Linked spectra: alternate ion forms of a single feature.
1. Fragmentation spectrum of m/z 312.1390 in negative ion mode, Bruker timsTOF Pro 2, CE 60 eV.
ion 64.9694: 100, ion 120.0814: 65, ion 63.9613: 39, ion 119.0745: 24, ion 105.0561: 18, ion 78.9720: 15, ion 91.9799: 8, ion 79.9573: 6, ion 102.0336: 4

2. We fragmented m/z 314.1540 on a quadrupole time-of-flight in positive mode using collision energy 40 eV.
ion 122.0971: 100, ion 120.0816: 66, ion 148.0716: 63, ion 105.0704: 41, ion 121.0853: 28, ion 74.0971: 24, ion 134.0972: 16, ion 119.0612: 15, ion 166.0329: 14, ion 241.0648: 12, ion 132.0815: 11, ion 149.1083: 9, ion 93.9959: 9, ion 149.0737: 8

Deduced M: 313.1463 from 312.1390 as [M-H]-, 313.1467 from 314.1540 as [M+H]+.
formula: C14H23N3O3S
fragments: from the [M+H]+ precursor, 134.0972 C9H12N+; 122.0971 C8H12N+; 120.0816 C8H10N+; 105.0704 C8H9+; 74.0971 C4H12N+
smiles: CC(C)N(C)S(=O)(=O)NCC(=O)Nc1cccc(CC)c1
name: N-(3-ethylphenyl)-2-{[methyl(propan-2-yl)sulfamoyl]amino}acetamide
